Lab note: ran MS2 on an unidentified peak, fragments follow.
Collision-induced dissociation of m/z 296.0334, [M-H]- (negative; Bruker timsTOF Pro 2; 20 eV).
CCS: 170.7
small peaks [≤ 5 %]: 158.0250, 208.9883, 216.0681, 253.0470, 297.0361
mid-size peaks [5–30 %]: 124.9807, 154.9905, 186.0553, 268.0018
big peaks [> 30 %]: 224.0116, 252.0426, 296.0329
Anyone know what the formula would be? C13H12ClNO5
Q: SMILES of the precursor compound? O=C(NC1(C(=O)O)CCC1)c1cc(Cl)c2c(c1)OCO2
Name: 1-(7-chloro-1,3-dioxaindane-5-amido)cyclobutane-1-carboxylic acid
